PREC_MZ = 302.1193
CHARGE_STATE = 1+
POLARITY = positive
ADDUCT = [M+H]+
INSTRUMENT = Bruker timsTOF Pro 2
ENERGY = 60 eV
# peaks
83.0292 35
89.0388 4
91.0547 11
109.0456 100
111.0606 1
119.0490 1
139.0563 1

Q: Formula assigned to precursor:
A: C17H17FNO3+
Q: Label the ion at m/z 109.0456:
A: C7H6F+
Q: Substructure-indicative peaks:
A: 109.0456 = fluorobenzyl, 91.0547 = benzyl/tropylium
Q: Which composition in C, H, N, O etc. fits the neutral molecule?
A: C17H16FNO3
Q: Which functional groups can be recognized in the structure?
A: amide; methoxy; benzene ring; aryl fluoride
Q: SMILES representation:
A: COc1ccc(F)cc1CNC(=O)C1COc2ccccc21
Q: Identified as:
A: N-[(5-fluoro-2-methoxyphenyl)methyl]-2,3-dihydro-1-benzofuran-3-carboxamide
